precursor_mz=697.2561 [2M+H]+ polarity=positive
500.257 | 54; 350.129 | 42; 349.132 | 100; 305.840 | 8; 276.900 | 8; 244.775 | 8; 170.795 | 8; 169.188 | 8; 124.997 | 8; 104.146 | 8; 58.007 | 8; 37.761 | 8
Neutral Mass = 348.1234
Formula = C16H17FN4O4
Rdbe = 10
Smiles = O=C(c1cn(C2COCC2O)nn1)N1CCOc2cccc(F)c2C1
Instrument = Bruker timsTOF Pro 2
Collision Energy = 20 eV
Ccs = 236.6
